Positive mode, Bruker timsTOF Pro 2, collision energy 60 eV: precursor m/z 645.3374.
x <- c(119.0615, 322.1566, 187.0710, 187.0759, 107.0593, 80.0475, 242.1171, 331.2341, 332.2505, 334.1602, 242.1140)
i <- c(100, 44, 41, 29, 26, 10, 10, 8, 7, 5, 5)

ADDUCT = [2M+Na]+
FORMULA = C17H21N5O
PRECURSOR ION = C34H42N10NaO2+
FRAGMENTS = 119.0615 C7H7N2+; 107.0593 C6H7N2+
RDBE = 10
SMILES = CCn1nc(C)cc1C(=O)Nc1nc2cc(C)ccc2n1CC
